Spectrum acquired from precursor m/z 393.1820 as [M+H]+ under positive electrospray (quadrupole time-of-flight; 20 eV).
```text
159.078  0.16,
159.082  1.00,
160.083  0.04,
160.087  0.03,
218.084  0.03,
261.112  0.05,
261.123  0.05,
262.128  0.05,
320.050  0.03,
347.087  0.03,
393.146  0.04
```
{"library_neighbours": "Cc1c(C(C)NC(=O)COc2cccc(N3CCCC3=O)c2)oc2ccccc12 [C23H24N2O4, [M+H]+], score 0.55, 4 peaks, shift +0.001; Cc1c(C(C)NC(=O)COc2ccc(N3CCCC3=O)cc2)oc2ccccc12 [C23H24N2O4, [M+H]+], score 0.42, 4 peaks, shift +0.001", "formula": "C23H24N2O4", "groups": "amide; benzene ring; furan", "smiles": "Cc1c(C(C)NC(=O)COc2cccc(NC(=O)C3CC3)c2)oc2ccccc12"}
